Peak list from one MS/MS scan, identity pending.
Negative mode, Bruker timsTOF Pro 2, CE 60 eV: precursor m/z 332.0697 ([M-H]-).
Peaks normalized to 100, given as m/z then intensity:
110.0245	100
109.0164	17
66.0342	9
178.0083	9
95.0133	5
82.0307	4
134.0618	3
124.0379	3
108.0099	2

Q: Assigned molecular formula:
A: C17H16ClNO4
Q: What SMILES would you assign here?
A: O=C(O)c1ccc(C(=O)N2CCCC2Cc2ccccc2Cl)o1
Q: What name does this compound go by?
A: 5-{2-[(2-chlorophenyl)methyl]pyrrolidine-1-carbonyl}furan-2-carboxylic acid
